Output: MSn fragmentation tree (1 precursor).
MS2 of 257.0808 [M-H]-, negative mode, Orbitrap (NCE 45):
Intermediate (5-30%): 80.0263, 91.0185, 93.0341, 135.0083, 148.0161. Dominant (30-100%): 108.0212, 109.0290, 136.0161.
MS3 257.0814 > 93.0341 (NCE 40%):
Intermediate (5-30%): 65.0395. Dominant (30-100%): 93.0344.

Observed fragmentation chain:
C15H13O4- -(C9H8O3)-> C6H5O-
formula	C15H14O4
smiles	CC(C(=O)c1ccc(O)cc1O)c1ccc(O)cc1
name	O-Desmethylangolensin
